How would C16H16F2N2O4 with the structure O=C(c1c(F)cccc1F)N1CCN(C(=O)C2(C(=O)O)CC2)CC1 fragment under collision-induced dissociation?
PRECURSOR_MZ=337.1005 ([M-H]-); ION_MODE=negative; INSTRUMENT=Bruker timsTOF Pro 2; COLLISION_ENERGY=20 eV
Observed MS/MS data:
1) (337.096, 3) C16H15F2N2O4-
2) (293.108, 18) C15H15F2N2O2-
3) (273.106, 2)
4) (273.100, 3)
5) (190.070, 3)
6) (113.020, 100) C6H3F2-
7) (93.015, 16) C6H2F-
